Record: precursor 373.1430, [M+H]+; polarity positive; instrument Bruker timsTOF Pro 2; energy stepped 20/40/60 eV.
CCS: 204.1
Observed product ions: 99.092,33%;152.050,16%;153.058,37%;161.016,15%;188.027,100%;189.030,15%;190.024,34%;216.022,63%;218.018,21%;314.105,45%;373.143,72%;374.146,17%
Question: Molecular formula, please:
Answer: C19H21ClN4O2
Question: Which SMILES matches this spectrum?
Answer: CNC(=O)CN1CCN(C(=O)c2cncc(-c3ccc(Cl)cc3)c2)CC1
